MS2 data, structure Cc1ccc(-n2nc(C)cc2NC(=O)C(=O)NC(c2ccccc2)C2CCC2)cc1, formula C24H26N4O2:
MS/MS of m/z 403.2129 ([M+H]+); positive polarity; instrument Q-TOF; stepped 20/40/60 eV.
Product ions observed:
91.054	71
145.076	76
147.092	63
173.071	67
174.068	44
199.074	40
214.098	999
403.213	477
Ion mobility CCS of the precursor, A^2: 211.8
